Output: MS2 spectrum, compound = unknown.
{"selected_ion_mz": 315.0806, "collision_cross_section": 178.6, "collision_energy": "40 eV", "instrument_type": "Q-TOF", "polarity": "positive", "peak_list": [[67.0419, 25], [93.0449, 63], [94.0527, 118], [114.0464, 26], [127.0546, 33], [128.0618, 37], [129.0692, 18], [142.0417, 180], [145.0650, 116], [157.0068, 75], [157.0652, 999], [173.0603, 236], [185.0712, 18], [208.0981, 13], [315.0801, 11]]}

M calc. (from [M+H]+): 315.0806 - 1.0073 = 314.0733 Da
The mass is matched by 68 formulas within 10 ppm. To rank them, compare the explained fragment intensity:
C8H16ClFN6O2S +1.7 ppm, 100%
C13H15FN2O4S -1.1 ppm, 99%
C16H14N2O3S +2.6 ppm, 99%
Fragment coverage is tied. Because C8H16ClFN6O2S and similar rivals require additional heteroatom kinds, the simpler C16H14N2O3S is chosen (+2.6 ppm; RDBE 11).
Peak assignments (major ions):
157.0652 C11H9O+, loss of C5H6N2O2S
157.0068 C5H5N2O2S+, loss of C11H10O
145.0650 C10H9O+, loss of C6H6N2O2S
142.0417 C10H6O+, loss of C6H9N2O2S
94.0527 C5H6N2+, loss of C11H9O3S
Output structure COc1ccc2cc(S(=O)(=O)Nc3ccncc3)ccc2c1, formula C16H14N2O3S.
